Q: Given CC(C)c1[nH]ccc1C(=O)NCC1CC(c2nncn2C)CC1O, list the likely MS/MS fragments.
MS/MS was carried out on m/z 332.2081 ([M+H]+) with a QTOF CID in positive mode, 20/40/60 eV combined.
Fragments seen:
- big peaks (above 30% of base peak): 136.0768 197.1407
- mid-size peaks (5-30%): 93.0579 108.0816 121.0532 162.1037 179.1302 332.2087
- small peaks (below 5%): 80.0503 180.1142 223.1202 314.1986
